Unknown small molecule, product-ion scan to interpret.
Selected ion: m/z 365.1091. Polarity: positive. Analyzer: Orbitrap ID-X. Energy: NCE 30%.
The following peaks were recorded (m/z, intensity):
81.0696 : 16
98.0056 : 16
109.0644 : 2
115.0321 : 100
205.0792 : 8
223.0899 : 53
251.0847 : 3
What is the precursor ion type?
[M+H]+
What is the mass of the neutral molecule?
364.1028
Which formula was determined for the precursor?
C16H21N4O2S2+
What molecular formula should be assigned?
C16H20N4O2S2
RDB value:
9
Substructure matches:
amide, thiazole
Structure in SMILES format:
O=C(NCc1nccs1)C1CCC(C(=O)NCc2nccs2)CC1
